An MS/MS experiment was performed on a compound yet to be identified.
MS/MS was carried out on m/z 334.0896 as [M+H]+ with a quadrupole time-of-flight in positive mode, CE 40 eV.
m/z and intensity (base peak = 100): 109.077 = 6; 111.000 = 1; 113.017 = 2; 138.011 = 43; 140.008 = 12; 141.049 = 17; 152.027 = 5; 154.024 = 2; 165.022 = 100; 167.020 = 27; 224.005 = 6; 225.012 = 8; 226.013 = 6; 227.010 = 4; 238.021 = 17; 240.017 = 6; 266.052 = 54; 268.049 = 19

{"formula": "C15H16ClN5S", "rdbe": "10", "groups": "thioether; benzene ring; imidazole; aryl chloride", "smiles": "Cn1c(SCCCn2ccnc2)nnc1-c1cccc(Cl)c1"}
